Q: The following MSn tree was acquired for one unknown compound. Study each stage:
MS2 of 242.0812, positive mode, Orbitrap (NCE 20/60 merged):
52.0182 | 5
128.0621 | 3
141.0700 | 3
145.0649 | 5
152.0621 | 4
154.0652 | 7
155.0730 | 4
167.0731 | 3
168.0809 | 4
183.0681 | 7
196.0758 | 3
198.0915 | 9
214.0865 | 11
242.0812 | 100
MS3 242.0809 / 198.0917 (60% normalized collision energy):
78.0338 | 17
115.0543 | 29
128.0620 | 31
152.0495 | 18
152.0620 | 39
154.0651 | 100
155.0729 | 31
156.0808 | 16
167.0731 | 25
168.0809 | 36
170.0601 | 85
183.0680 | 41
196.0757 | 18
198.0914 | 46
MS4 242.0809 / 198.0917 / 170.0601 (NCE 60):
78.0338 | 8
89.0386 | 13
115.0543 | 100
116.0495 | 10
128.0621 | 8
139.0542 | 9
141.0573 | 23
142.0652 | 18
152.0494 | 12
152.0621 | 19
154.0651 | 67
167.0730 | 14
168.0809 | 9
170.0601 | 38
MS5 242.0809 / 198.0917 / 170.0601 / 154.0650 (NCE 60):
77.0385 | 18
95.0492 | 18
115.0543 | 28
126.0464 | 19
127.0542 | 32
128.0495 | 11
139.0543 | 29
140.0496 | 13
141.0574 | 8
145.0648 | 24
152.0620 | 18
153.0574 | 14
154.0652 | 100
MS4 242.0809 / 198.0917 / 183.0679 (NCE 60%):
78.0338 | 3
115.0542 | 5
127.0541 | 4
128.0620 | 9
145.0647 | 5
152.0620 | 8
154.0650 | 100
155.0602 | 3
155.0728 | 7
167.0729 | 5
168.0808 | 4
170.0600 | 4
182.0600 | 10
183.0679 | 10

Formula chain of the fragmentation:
C14H12NO3+, minus CO2 gives C13H12NO+, minus C2H4 gives C11H8NO+, minus O gives C11H8N+
C14H12NO3+, minus CO2 gives C13H12NO+, minus CH3 gives C12H9NO+
{"adduct": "[M+H]+", "formula": "C14H11NO3", "smiles": "O1CCc2cc(-c3cncc(C(=O)O)c3)ccc21"}
